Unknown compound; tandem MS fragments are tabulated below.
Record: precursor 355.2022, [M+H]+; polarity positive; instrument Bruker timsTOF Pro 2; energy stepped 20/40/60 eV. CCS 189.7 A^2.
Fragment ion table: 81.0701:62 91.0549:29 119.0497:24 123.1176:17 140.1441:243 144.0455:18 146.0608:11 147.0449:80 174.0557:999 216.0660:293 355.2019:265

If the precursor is [M+H]+, then M = 355.2022 - 1.0073 = 354.1949 Da.
Formula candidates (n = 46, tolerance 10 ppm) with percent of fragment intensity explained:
C14H26N8OS -0.3 ppm, 83%
C21H26N2O3 +1.6 ppm, 100%
C16H27ClN6O +4.1 ppm, 100%
C15H27N6O2P +4.6 ppm, 100%
Tied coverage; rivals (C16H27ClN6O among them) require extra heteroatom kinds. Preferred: C21H26N2O3, +1.6 ppm, RDBE 10.
MS2 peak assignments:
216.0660 C12H10NO3+, loss of C9H17N
174.0557 C10H8NO2+, loss of C11H19NO
147.0449 C9H7O2+, loss of C12H20N2O
140.1441 C9H18N+, loss of C12H9NO3
81.0701 C6H9+, loss of C15H18N2O3
Possible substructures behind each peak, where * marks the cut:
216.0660 *C(=O)CCN1C(=O)c2ccc(C)cc2C1=O
174.0557 *CN1C(=O)c2ccc(C)cc2C1=O
147.0449 *C(=O)c1ccc(C)cc1C(*)=O
140.1441 *N1CCCC2CCCCC21
Compound: Cc1ccc2c(c1)C(=O)N(CCC(=O)N1CCCC3CCCCC31)C2=O; Formula: C21H26N2O3
